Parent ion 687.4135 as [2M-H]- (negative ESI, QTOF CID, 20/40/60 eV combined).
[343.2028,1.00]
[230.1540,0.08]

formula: C20H28N2O3
fragments: 343.2028 C20H27N2O3-
name: 4-{[4-(2-cyclohexylacetyl)piperazin-1-yl]methyl}benzoic acid
smiles: O=C(O)c1ccc(CN2CCN(C(=O)CC3CCCCC3)CC2)cc1
